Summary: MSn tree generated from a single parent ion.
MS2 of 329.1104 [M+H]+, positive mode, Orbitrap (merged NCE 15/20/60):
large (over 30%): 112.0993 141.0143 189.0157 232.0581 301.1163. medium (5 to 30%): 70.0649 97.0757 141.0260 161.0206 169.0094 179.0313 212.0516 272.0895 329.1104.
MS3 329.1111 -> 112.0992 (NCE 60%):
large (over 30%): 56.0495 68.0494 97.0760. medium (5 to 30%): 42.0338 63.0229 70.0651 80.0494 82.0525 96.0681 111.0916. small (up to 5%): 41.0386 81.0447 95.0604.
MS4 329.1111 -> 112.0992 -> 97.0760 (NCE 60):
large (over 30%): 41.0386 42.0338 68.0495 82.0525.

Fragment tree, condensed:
C15H16F3N2O3+ -(C9H4F3O3)-> C6H12N2+ -(CH3)-> C5H9N2+
Formula	C15H15F3N2O3
Smiles	c1(C(=O)N2CCN(C3CC3)C(=O)C2)cc(O)ccc1C(F)(F)F
